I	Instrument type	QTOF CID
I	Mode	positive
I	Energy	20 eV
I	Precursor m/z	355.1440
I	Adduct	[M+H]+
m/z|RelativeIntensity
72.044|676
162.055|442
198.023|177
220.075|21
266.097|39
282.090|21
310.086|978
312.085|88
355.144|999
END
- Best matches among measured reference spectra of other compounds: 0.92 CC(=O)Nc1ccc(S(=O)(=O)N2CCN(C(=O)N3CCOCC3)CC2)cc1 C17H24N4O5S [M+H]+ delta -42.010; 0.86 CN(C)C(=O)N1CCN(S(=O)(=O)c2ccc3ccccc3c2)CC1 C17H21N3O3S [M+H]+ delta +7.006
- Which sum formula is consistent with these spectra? C15H22N4O4S
- Annotate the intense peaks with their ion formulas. 310.086 C13H16N3O4S+, 266.097 C12H16N3O2S+, 198.023 C8H8NO3S+, 72.044 C3H6NO+
- Which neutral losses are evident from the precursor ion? C2H7N (dimethylamine or ethylamine) to 310.086
- Calculate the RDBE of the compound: 7
- Common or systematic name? 4-(4-acetamidobenzenesulfonyl)-N,N-dimethylpiperazine-1-carboxamide
- Tentative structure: CC(=O)Nc1ccc(S(=O)(=O)N2CCN(C(=O)N(C)C)CC2)cc1
